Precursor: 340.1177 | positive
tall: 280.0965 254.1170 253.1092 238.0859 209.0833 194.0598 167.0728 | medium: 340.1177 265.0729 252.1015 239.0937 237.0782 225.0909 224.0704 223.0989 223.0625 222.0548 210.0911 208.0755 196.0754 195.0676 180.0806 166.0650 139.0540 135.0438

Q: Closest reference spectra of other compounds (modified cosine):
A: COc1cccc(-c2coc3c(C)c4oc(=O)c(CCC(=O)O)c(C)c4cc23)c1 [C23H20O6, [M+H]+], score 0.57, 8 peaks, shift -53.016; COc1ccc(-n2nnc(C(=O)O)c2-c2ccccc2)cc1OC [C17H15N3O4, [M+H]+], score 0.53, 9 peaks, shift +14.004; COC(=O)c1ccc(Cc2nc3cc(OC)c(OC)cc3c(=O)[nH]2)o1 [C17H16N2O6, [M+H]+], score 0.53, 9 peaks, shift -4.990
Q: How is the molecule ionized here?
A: [M+H]+
Q: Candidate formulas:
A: C19H17NO5 (-0.7 ppm), C12H22F5NS2 (-2.8 ppm), C13H26NO3PS2 (+3.7 ppm), C12H14FN7O4 (+3.8 ppm), C9H19Cl2N9O (+4.3 ppm); 35 CHNOPSFCl formulas within 5 ppm
Q: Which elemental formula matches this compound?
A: C19H17NO5
Q: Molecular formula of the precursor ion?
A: C19H18NO5+
Q: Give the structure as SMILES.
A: COc1ccc(-c2noc(CC(=O)O)c2-c2ccc(OC)cc2)cc1
Q: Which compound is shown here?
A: mofezolac
Q: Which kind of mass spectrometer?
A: Orbitrap ID-X, MSn scans merged into one pseudo-MS2
Q: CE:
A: NCE 15/20/30/40/60 merged
